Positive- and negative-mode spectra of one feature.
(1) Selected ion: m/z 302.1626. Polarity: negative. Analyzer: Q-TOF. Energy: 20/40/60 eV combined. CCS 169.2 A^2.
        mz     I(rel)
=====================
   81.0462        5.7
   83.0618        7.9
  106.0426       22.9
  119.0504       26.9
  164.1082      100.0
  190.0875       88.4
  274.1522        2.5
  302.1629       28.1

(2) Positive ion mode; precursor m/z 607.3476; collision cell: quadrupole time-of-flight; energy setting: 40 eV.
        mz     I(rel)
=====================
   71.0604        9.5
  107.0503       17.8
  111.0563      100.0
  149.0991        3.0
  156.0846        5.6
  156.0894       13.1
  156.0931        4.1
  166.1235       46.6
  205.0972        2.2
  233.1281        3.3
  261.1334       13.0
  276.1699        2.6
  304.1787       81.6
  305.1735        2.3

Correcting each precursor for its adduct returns 303.1699 from 302.1626 as [M-H]-, 303.1702 from 607.3476 as [2M+H]+.
{"formula": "C15H21N5O2", "fragments": "from the [M-H]- precursor, 190.0875 C11H12NO2-; 164.1082 C10H14NO-; 119.0504 C8H7O-; 106.0426 C5H4N3-; 81.0462 C4H5N2-", "name": "1-(2-aminoethyl)-N-[4-(4-hydroxyphenyl)butan-2-yl]-1H-1,2,3-triazole-4-carboxamide", "smiles": "C(CC(C)NC(=O)c1cn(CCN)nn1)c1ccc(O)cc1"}
